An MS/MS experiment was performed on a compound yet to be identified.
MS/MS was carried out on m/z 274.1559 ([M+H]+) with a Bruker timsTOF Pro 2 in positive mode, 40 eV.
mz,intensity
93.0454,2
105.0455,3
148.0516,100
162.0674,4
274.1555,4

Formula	C15H19N3O2
Smiles	O=c1c2ccncc2ncn1CC(O)CC1CCCC1
